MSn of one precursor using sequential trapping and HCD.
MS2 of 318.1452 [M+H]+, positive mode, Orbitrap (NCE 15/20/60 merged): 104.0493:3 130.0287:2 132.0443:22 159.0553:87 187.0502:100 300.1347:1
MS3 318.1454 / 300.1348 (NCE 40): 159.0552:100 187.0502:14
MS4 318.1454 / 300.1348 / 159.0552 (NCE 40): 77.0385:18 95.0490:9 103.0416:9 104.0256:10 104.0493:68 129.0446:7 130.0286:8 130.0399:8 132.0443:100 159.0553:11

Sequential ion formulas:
C16H20N3O4+, minus H2O gives C16H18N3O3+, minus C7H11NO2 gives C9H7N2O+
Formula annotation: C16H19N3O4
Annotated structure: CC(C)CC(NC(=O)Cn1ncc2ccccc2c1=O)C(=O)O
